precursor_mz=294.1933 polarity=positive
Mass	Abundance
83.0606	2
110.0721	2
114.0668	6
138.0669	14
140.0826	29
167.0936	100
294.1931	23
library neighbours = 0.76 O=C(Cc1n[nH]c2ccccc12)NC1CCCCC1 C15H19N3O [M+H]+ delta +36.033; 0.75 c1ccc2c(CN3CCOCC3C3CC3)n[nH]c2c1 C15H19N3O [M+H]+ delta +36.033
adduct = [M+H]+
neutral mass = 293.1852
candidate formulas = C11H24FN5O3 (-1.0 ppm), C14H23N5O2 (+2.9 ppm), C13H28ClN3O2 (-3.3 ppm), C14H31NOS2 (+4.5 ppm), C11H27N5O2S (-8.6 ppm); 9 CHNOPSFCl formulas within 10 ppm
formula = C14H23N5O2
precursor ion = C14H24N5O2+
fragments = 167.0936 C7H11N4O+, 140.0826 C6H10N3O+, 138.0669 C6H8N3O+, 114.0668 C4H8N3O+
smiles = CC1CCCCN1C(=O)CN1CCn2c(nn(C)c2=O)C1
instrument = Bruker timsTOF Pro 2
collision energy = 20/40/60 eV combined
ccs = 176.4
